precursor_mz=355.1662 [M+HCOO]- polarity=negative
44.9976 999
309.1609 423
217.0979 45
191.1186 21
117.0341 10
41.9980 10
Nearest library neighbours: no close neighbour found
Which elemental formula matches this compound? C19H22N2O2
What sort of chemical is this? Benzenoids > Benzene and substituted derivatives
Substructure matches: amide, benzene ring
Can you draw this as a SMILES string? c1(CC(=O)NCCCNC(=O)Cc2ccccc2)ccccc1
Instrument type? Orbitrap ID-X
Which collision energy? NCE 20%
